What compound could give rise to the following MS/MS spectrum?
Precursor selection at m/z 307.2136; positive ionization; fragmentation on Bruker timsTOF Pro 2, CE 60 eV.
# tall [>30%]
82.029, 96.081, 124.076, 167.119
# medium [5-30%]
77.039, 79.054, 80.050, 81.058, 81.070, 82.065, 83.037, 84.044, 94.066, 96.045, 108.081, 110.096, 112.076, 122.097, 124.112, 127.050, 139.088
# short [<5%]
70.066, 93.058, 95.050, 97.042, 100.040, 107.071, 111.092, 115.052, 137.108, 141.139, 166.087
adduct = [M+H]+
formula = C16H26N4O2
smiles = CCCc1ncc(CNC(=O)N2CCC3(CCN(C)C3)C2)o1
